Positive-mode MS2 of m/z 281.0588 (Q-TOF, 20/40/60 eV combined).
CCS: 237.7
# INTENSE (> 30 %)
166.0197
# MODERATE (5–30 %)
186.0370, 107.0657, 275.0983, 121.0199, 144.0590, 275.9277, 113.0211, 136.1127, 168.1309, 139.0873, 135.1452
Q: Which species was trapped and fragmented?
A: [M+H]+
Q: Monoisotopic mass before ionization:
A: 280.0518
Q: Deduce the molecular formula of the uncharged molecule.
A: C12H12N2O4S
Q: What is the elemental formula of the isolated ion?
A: C12H13N2O4S+
Q: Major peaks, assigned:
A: 166.0197 C7H6N2OS+
Q: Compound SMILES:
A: O(C)c1ccc2nc(NC(=O)CCC(=O)O)sc2c1
Q: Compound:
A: 3-[(6-methoxy-1,3-benzothiazol-2-yl)carbamoyl]propanoic acid
